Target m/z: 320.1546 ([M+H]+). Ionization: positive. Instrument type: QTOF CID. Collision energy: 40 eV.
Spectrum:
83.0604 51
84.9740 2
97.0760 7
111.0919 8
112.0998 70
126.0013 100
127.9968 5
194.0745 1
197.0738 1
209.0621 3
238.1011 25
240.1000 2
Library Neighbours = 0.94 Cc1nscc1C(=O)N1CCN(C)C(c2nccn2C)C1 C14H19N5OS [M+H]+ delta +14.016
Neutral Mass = 319.1467
Formula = C15H21N5OS
Groups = amide, tertiary amine, piperazine, imidazole
Smiles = CCN1CCN(C(=O)c2csnc2C)CC1c1nccn1C
Name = 1-ethyl-4-(3-methyl-1,2-thiazole-4-carbonyl)-2-(1-methyl-1H-imidazol-2-yl)piperazine
